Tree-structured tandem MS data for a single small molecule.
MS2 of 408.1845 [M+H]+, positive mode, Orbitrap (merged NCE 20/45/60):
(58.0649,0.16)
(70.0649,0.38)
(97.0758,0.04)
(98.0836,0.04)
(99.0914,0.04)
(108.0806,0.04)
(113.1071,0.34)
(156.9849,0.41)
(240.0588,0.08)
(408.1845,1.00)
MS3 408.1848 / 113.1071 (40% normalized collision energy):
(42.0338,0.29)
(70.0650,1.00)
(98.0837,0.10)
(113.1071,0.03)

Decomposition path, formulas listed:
C21H28ClFN3O2+, minus C15H15ClFNO2 gives C6H13N2+
What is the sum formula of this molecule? C21H27ClFN3O2
Assigned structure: CN1CCN(CC#CCOC2CCN(C(=O)c3c(F)cccc3Cl)CC2)CC1
